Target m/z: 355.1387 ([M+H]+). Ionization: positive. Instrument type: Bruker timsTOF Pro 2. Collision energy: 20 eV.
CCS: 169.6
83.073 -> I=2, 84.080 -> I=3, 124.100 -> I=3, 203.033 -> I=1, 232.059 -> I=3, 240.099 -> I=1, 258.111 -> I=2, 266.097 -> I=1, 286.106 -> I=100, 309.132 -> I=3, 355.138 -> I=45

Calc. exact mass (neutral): 354.1304. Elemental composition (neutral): C16H17F3N4O2. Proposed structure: O=C(O)C(c1ccccc1C(F)(F)F)N1CCCC(n2ccnn2)C1.
